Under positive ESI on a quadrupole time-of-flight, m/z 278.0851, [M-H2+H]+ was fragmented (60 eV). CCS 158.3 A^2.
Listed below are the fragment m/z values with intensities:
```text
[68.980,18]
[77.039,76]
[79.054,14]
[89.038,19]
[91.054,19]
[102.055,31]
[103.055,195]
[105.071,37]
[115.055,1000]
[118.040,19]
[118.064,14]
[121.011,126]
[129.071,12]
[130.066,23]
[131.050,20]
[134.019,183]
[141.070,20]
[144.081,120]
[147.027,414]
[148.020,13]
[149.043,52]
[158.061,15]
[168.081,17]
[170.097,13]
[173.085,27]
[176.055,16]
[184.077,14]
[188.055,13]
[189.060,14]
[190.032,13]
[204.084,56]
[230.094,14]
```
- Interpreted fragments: 147.027 C9H7S+; 134.019 C8H6S+; 121.011 C7H5S+; 115.055 C9H7+; 103.055 C8H7+
- Which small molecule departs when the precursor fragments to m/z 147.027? C5H9NO3
- Do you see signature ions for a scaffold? 77.039 = phenyl
- Top-ranked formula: C14H17NO3S
- What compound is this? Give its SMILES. CC(C(=O)O)N(C)C(=O)C1SCCc2ccccc21
